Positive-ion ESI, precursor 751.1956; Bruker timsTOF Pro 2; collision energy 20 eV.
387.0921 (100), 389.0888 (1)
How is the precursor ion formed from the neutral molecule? [2M+Na]+. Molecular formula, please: C16H20N4O2S2.
